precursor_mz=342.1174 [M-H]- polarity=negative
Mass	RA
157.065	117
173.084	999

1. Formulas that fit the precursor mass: C17H15F2N5O (+0.6 ppm), C11H25N3O5S2 (+3.2 ppm), C8H18F5N5O4 (-9.4 ppm); 64 CHNOPSFCl formulas within 10 ppm
2. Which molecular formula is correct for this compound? C17H15F2N5O
3. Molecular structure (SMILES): O=C(NCc1nc(-c2ccccc2)n[nH]1)NCc1cc(F)ccc1F
4. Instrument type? Bruker timsTOF Pro 2
5. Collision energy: 40 eV
6. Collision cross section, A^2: 180.0
